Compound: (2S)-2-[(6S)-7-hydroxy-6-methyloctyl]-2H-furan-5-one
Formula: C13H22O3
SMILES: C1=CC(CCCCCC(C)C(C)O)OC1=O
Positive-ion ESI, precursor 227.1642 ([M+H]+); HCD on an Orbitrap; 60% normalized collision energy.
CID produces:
55.054 100 C4H7+
79.054 56 C6H7+
67.054 49 C5H7+
81.070 48 C6H9+
91.054 41 C7H7+
69.070 32 C5H9+
93.070 28 C7H9+
41.038 23 C3H5+
95.049 19 C6H7O+
55.018 12 C3H3O+
95.085 11 C7H11+
105.070 10 C8H9+
107.085 10 C8H11+
53.038 8 C4H5+
65.038 7 C5H5+
